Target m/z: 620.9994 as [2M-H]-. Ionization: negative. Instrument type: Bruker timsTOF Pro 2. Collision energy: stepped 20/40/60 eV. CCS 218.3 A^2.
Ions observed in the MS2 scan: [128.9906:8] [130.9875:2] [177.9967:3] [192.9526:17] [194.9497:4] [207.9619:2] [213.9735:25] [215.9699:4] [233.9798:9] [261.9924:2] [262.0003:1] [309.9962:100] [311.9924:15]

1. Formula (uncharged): C10H11ClFNO5S
2. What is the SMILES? COCC(NS(=O)(=O)c1cccc(Cl)c1F)C(=O)O
3. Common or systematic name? 2-(3-chloro-2-fluorobenzenesulfonamido)-3-methoxypropanoic acid
